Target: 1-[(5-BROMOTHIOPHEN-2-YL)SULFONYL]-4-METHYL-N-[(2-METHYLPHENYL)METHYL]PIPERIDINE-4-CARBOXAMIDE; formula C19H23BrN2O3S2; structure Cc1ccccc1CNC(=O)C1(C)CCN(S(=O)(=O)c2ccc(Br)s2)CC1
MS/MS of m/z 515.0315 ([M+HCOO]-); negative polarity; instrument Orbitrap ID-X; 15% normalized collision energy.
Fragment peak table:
strong (>30%): 469.026 [C19H22BrN2O3S2-] 44.998
medium (5-30%): 224.868 [C4H2BrO2S2-]
weak (<5%): 389.101 [C19H21N2O3S2-]
